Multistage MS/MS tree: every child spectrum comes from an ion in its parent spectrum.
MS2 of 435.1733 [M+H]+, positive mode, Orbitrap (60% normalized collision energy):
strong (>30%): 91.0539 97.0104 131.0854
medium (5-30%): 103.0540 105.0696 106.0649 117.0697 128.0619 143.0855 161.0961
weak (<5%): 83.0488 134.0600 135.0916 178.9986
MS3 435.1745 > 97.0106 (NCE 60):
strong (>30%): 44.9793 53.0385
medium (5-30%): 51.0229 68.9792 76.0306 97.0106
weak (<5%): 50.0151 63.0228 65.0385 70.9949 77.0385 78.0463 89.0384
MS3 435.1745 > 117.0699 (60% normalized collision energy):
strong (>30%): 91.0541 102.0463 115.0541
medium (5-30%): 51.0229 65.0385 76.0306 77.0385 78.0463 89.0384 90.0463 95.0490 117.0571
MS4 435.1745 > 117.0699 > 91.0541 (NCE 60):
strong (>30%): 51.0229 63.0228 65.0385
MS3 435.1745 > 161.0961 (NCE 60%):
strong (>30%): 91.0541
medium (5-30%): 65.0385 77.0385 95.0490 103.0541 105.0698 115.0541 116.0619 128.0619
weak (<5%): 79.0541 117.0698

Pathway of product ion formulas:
C25H27N2O3S+ -(C20H22N2O3)-> C5H5S+
C25H27N2O3S+ -(C16H18N2O3S)-> C9H9+ -(C2H2)-> C7H7+
C25H27N2O3S+ -(C14H14N2O2S)-> C11H13O+
formula: C25H26N2O3S
smiles: O=C(Cc1ccc(NC(=O)C2(c3ccccc3)CCOCC2)cc1)NCc1cccs1
